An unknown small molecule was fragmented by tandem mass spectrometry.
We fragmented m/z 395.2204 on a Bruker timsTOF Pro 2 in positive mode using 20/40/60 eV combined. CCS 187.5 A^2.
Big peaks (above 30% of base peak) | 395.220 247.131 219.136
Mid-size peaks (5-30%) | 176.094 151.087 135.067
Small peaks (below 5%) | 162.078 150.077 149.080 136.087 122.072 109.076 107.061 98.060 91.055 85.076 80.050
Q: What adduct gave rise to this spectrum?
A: [M+H]+
Q: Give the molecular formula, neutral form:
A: C21H26N6O2
Q: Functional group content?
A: amide, alcohol, aniline nitrogen, benzene ring, piperazine
Q: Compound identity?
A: 2-hydroxy-2-methyl-1-(4-{3-methyl-[1,2,4]triazolo[4,3-b]pyridazin-6-yl}piperazin-1-yl)-4-phenylbutan-1-one
Q: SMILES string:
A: Cc1nnc2ccc(N3CCN(C(=O)C(C)(O)CCc4ccccc4)CC3)nn12
